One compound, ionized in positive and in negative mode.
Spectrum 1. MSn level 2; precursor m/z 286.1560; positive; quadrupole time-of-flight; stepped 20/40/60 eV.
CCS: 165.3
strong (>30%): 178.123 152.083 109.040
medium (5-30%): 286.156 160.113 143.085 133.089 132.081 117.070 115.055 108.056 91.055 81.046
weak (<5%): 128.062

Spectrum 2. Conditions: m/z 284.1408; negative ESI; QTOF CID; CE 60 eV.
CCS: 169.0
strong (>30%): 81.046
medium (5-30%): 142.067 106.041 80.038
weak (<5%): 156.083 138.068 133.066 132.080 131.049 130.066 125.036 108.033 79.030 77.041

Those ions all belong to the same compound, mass 285.1487 from 286.1560 as [M+H]+, 285.1481 from 284.1408 as [M-H]-.
- What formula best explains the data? C16H19N3O2
- Fragment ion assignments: from the [M-H]- precursor, 142.067 C10H8N-, 108.033 C5H4N2O-, 106.041 C5H4N3-, 81.046 C4H5N2-, 80.038 C4H4N2-
- Assigned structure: Cc1[nH]cnc1C(=O)N1CCOC(C)(c2ccccc2)C1
